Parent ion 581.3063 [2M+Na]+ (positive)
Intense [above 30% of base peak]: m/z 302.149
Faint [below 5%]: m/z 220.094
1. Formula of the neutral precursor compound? C14H21N3O3
2. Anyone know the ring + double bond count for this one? 6
3. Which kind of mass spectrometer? Bruker timsTOF Pro 2
4. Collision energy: stepped 20/40/60 eV
5. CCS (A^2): 238.1
